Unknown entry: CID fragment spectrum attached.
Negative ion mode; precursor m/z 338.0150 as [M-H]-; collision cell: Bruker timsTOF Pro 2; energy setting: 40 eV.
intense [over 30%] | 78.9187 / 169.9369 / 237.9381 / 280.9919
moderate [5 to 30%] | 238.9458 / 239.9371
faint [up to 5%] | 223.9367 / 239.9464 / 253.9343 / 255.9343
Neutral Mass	339.0219
Fragments	78.9187 Br-
Formula	C13H14BrN3O3
Rdbe	8
Groups	amide, benzene ring, aryl bromide
Smiles	Cc1nonc1NC(=O)c1cc(Br)cc(OC(C)C)c1
Name	3-bromo-N-(4-methyl-1,2,5-oxadiazol-3-yl)-5-(propan-2-yloxy)benzamide
